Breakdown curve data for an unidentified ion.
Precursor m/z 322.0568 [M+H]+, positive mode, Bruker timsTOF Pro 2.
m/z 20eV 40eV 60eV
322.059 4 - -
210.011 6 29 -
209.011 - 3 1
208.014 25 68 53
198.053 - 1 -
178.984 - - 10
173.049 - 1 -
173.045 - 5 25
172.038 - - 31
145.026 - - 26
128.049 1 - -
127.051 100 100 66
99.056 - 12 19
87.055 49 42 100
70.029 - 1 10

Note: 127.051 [C5H7N2O2+] is the top peak at low CE, replaced by 87.055 [C3H7N2O+] once the energy is high.
fragments: 172.038 C8H5F3N+; 145.026 C7H4F3+; 127.051 C5H7N2O2+; 99.056 C4H7N2O+; 87.055 C3H7N2O+
formula: C12H11ClF3N3O2
smiles: O=C(CNc1ccc(Cl)c(C(F)(F)F)c1)N1CCNC1=O
